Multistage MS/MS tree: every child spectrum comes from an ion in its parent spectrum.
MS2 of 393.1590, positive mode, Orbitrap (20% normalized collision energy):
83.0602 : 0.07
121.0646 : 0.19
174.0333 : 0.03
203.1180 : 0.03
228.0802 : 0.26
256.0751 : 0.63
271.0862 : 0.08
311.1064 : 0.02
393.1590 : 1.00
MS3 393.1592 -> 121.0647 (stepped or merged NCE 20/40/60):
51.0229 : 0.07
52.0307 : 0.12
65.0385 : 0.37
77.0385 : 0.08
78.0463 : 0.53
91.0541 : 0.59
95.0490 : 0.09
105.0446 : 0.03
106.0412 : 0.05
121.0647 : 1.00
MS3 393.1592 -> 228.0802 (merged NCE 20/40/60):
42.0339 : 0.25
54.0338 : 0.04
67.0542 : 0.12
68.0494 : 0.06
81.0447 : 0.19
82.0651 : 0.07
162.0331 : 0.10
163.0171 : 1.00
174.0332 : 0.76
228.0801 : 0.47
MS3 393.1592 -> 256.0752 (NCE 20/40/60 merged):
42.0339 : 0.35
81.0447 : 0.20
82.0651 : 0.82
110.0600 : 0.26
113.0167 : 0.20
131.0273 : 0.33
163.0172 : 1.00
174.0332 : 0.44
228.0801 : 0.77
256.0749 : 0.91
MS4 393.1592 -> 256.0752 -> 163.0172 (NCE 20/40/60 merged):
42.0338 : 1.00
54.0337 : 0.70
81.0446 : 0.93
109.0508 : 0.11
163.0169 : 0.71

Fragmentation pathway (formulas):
C18H25N4O4S+ -(C10H16N4O3S)-> C8H9O+
C18H25N4O4S+ -(C9H11NO2)-> C9H14N3O2S+
C18H25N4O4S+ -(C8H11NO)-> C10H14N3O3S+
Question: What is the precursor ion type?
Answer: [M+H]+
Question: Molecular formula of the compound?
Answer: C18H24N4O4S
Question: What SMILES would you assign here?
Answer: COc1cccc(CNC(=O)C2CCN(S(=O)(=O)c3cn(C)cn3)CC2)c1
Question: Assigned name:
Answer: N-[(3-METHOXYPHENYL)METHYL]-1-[(1-METHYL-1H-IMIDAZOL-4-YL)SULFONYL]PIPERIDINE-4-CARBOXAMIDE
